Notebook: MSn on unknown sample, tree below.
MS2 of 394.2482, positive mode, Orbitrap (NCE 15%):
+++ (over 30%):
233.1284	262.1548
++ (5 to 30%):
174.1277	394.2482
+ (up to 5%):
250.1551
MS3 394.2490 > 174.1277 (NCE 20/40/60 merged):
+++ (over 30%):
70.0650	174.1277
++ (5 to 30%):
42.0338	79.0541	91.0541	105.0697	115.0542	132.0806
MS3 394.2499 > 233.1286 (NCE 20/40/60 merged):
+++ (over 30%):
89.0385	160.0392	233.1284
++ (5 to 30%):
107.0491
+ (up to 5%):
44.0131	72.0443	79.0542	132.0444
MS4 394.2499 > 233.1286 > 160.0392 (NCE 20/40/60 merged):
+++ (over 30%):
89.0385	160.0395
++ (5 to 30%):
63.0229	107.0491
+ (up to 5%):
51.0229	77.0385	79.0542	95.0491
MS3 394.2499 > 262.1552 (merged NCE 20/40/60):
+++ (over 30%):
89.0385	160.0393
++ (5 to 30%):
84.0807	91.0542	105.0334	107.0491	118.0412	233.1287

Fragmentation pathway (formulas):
C24H32N3O2+ -(C12H16N2O2)-> C12H16N+
C24H32N3O2+ -(C11H15N)-> C13H17N2O2+ -(C4H11N)-> C9H6NO2+
C24H32N3O2+ -(C10H12)-> C14H20N3O2+
- So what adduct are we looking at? [M+H]+
- What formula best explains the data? C24H31N3O2
- Annotation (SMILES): CCN(CC)C(=O)c1ccc(CNC(=O)N2CC(C)(C)C2c2ccccc2)cc1
- Library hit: N-{[4-(diethylcarbamoyl)phenyl]methyl}-3,3-dimethyl-2-phenylazetidine-1-carboxamide
